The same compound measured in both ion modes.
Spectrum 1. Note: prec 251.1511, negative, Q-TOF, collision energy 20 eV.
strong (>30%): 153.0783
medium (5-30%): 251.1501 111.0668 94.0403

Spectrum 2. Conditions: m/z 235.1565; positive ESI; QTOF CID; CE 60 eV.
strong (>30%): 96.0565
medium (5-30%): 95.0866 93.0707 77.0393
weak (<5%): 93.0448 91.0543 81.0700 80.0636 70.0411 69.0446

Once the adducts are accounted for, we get 252.1584 from 251.1511 as [M-H]-; 252.1598 from 235.1565 as [M+H-H2O]+.
formula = C12H20N4O2
fragments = from the [M-H]- precursor, 153.0783 C6H9N4O-; 111.0668 C4H7N4-; 94.0403 C4H4N3-
smiles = CC(NC(=O)CC1(O)CCCCC1)c1nc[nH]n1
